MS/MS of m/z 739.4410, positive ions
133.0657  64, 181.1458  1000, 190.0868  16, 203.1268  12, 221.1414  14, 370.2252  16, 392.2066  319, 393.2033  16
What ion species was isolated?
[2M+H]+
Top-ranked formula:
C20H27N5O2
What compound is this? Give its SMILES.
CCn1cnnc1C1CCN(C(=O)CNC(=O)c2cc(C)cc(C)c2)CC1
Which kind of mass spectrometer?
Bruker timsTOF Pro 2
Energy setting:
60 eV
Collision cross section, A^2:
272.1
